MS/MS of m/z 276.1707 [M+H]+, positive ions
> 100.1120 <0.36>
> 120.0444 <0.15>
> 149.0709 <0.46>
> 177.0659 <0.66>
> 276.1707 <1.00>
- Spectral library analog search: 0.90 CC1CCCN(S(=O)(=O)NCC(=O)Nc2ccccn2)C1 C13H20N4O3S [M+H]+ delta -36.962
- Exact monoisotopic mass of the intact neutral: 275.1634
- Chemical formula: C15H21N3O2
- Annotate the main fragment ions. 177.0659 C9H9N2O2+; 149.0709 C8H9N2O+; 120.0444 C7H6NO+; 100.1120 C6H14N+
- The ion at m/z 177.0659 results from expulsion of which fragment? C6H13N
- Annotated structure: Cc1ncccc1C(=O)NCC(=O)NC1CCCCC1
- Instrument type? Orbitrap ID-X
- CE: NCE 20
